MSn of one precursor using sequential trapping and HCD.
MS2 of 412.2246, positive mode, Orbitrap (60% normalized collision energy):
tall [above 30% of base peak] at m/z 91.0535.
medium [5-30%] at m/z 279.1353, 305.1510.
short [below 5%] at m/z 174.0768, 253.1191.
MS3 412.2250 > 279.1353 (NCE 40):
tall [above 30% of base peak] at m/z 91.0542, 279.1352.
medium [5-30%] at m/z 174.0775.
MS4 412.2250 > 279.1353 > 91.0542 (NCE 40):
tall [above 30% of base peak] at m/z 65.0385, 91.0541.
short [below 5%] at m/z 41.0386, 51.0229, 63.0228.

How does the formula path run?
C24H26N7+ -(C9H11N)-> C15H15N6+ -(C8H8N6)-> C7H7+
adduct	[M+H]+
formula	C24H25N7
smiles	c1ccc(CNc2nc(N3CCN(Cc4ccccc4)CC3)nc3nccnc23)cc1
name	N-benzyl-2-(4-benzylpiperazin-1-yl)pteridin-4-amine
